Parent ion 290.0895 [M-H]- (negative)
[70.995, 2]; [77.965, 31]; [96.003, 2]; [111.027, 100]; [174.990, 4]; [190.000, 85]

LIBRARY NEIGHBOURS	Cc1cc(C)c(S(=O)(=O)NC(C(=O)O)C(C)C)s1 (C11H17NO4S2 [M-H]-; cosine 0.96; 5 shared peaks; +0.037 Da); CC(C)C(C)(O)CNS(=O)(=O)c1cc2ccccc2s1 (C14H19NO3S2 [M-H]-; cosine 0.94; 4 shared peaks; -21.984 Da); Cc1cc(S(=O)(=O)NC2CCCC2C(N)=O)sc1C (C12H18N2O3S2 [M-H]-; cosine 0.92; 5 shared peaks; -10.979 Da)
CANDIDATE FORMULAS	C12H21NO3S2 (+1.7 ppm), C8H17F3N3O3P (+2.8 ppm), C7H16F3N5O2S (-3.1 ppm), C8H20F2N3O2PS (-4.9 ppm); 31 CHNOPSFCl formulas within 10 ppm
FORMULA	C12H21NO3S2
PRECURSOR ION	C12H20NO3S2-
FRAGMENTS	190.000 C6H8NO2S2-; 174.990 C6H7O2S2-; 111.027 C6H7S-; 77.965 NO2S-
SMILES	CCC(C)C(O)CNS(=O)(=O)c1cc(C)c(C)s1
INSTRUMENT	Bruker timsTOF Pro 2
COLLISION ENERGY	40 eV
